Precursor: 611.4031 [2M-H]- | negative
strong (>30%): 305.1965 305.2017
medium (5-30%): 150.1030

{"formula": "C16H26N4O2", "precursor_ion": "C32H51N8O4-", "groups": "urea, pyrimidine", "smiles": "N(C(=O)Nc1cnc(C(C)(C)C)nc1)C(C)C1CCOCC1", "instrument": "Bruker timsTOF Pro 2", "collision_energy": "40 eV", "ccs": "259.3"}
